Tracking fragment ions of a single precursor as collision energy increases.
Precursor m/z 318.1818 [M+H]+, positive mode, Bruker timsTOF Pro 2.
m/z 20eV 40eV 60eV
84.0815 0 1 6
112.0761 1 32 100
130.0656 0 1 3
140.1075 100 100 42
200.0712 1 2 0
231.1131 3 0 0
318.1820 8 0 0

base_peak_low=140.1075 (C8H14NO+); base_peak_high=112.0761 (C6H10NO+)
Formula: C17H23N3O3
Smiles: C1CN(C2(C(=O)Nc3cccc(C(=O)NC)c3)CCC2)CCO1
